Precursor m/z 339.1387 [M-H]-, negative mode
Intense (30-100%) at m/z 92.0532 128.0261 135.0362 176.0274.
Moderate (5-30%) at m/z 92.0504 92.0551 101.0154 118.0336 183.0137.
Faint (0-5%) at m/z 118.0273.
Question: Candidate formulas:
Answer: C9H19ClF2N10 (+2.7 ppm), C17H17FN6O (+3.5 ppm), C12H24N2O9 (-6.5 ppm), C18H22F2O4 (-7.8 ppm); 58 CHNOPSFCl formulas within 10 ppm
Question: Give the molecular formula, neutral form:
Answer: C17H17FN6O
Question: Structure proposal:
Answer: CC(C)n1nnnc1-c1ccc(NC(=O)Cc2cccnc2)cc1F
Question: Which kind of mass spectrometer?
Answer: Bruker timsTOF Pro 2
Question: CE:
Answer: 60 eV
Question: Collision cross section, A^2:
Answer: 186.9
